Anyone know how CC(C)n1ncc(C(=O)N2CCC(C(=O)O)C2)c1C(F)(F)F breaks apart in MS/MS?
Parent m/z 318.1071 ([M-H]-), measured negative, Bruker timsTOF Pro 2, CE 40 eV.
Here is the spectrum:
177.0639 (Intensität 100) [C7H8F3N2-]; 135.0165 (Intensität 6) [C4H2F3N2-]; 106.0041 (Intensität 10); 85.0309 (Intensität 5) [C4H5O2-]; 82.0678 (Intensität 5) [C5H8N-]
Ion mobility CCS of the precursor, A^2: 178.0
